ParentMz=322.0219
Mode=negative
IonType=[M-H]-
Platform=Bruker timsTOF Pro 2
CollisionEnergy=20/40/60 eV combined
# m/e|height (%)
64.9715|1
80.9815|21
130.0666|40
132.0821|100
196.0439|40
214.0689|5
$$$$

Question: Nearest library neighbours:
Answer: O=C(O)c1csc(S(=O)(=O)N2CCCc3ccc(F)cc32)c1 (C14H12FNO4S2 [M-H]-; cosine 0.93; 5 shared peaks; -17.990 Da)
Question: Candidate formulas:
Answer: C14H13NO4S2 (+1.8 ppm), C19H11Cl2N (+7.2 ppm), C11H15Cl2N3O2S (+9.2 ppm); 82 CHNOPSFCl formulas within 10 ppm
Question: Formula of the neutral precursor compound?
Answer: C14H13NO4S2
Question: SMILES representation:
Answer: CC1CN(S(=O)(=O)c2cc(C(=O)O)cs2)c2ccccc21
Question: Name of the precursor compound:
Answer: 5-[(3-methyl-2,3-dihydro-1H-indol-1-yl)sulfonyl]thiophene-3-carboxylic acid
